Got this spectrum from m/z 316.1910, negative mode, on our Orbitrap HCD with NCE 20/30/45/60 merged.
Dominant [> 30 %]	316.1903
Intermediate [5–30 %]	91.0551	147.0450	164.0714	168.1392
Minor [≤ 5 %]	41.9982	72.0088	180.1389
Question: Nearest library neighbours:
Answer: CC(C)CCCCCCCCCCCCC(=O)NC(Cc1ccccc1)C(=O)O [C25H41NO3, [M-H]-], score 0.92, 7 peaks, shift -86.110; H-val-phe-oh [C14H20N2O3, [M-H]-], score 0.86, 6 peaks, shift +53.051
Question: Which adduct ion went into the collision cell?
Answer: [M-H]-
Question: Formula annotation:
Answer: C19H27NO3
Question: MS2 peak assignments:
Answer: 168.1392 C10H18NO-; 164.0714 C9H10NO2-; 147.0450 C9H7O2-; 91.0551 C7H7-; 41.9982 CNO-
Question: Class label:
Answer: Carboxylic acids and derivatives / Amino acids, peptides, and analogues
Question: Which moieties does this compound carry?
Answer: carboxylic acid, amide, benzene ring
Question: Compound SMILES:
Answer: CC(C)C1CCC(C(=O)NC(Cc2ccccc2)C(=O)O)CC1
Question: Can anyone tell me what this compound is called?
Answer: nateglinide
